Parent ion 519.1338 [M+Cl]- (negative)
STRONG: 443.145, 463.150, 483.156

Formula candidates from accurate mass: C21H38ClO4PS2 (+1.3 ppm), C26H26F2N2O3S (+2.4 ppm), C24H23F3N6S (-2.7 ppm); 182 CHNOPSFCl formulas within 5 ppm
What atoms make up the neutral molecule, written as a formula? C24H23F3N6S
Does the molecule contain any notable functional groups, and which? tertiary amine; nitrile; benzene ring; indole; piperidine; thiophene; pyrimidine
Structure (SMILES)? Cc1c(CN2CCC(Nc3ncnc4sc(CC(F)(F)F)cc34)CC2)ccc2[nH]c(C#N)cc12
Instrument: Orbitrap ID-X
CE: NCE 20
